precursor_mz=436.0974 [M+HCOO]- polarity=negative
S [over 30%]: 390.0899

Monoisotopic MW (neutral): 391.0987. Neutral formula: C20H19ClFNO4. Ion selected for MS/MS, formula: C21H20ClFNO6-. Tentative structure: CC(=O)c1ccc2c(c1)C(NC(=O)c1ccc(F)c(Cl)c1)C(O)C(C)(C)O2. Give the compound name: Tonabersat. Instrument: Orbitrap ID-X. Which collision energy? NCE 15%.
